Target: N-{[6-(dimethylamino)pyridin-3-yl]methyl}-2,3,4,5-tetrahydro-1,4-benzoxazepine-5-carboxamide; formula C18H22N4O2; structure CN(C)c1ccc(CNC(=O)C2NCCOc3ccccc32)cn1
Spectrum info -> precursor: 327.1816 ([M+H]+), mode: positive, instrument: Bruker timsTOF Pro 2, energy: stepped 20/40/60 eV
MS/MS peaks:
85.0285=11(C4H5O2+) 94.0644=40(C6H8N+) 106.0647=89(C7H8N+) 121.0749=61(C7H9N2+) 136.0853=100(C7H10N3+) 153.0641=10 161.0318=11 228.1375=6 327.1820=54(C18H23N4O2+)
CCS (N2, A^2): 248.6
